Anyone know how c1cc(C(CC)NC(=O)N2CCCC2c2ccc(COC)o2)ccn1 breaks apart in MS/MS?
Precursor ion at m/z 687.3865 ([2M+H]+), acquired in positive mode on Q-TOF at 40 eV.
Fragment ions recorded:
* 120.0816=0.12
* 150.0921=0.43
* 217.1002=0.03
* 312.1709=1.00
* 344.1987=0.40
Collision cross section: 260.2
